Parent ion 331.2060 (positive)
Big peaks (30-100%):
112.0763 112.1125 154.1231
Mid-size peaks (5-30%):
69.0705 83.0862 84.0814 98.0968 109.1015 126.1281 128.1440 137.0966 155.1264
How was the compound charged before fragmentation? [M+H]+. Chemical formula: C16H30N2O3S. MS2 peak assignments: 154.1231 C9H16NO+; 128.1440 C8H18N+; 112.1125 C7H14N+; 112.0763 C6H10NO+; 98.0968 C6H12N+. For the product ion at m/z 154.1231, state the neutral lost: C7H15NO2S. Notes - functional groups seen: sulfone; urea; piperidine. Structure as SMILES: C(C1CCC1)S(=O)(=O)CCNC(=O)N1CCC(C(C)C)CC1. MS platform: Bruker timsTOF Pro 2. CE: 40 eV. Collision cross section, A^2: 183.0.
